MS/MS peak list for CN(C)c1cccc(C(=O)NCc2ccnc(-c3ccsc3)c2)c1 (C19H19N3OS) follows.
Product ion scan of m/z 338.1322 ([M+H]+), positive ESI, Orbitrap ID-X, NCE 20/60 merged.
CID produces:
"No.","mz","relative abundance %","ion"
"1","42.0338","3","C2H4N+"
"2","79.0541","3","C6H7+"
"3","107.0728","4","C7H9N+"
"4","120.0806","31","C8H10N+"
"5","138.0912","4",""
"6","148.0755","17","C9H10NO+"
"7","162.0371","6","C9H8NS+"
"8","175.0450","2","C10H9NS+"
"9","189.0480","4","C10H9N2S+"
"10","190.0558","3","C10H10N2S+"
"11","322.1008","5","C18H16N3OS+"
"12","338.1317","100","C19H20N3OS+"
